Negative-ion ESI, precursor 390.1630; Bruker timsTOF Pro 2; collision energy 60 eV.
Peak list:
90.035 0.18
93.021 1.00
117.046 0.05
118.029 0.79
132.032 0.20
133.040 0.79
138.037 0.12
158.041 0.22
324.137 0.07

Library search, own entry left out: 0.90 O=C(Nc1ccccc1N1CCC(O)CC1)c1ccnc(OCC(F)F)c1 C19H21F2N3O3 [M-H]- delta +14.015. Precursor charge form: [M-H]-. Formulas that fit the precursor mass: C20H23F2N3O3 (-1.2 ppm), C12H30FN5O4S2 (-5.2 ppm), C21H30NO2PS (-8.2 ppm); 100 CHNOPSFCl formulas within 10 ppm. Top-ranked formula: C20H23F2N3O3. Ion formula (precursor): C20H22F2N3O3-. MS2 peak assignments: 133.040 C7H5N2O-; 132.032 C7H4N2O-; 118.029 C7H4NO-; 93.021 C5H3NO-; 90.035 C6H4N-. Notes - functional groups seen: amide; alcohol; aniline nitrogen; benzene ring; pyridine; piperidine. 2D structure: O=C(Nc1ccccc1N1CCC(CO)CC1)c1ccnc(OCC(F)F)c1.
